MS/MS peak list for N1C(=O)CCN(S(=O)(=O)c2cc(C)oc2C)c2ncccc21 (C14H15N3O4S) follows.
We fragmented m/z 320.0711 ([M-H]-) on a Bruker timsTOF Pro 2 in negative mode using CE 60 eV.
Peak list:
S (over 30%): 95.050
M (5 to 30%): 79.018; 93.035; 118.041; 132.058; 134.037
W (up to 5%): 133.029; 160.053
CCS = 165.5
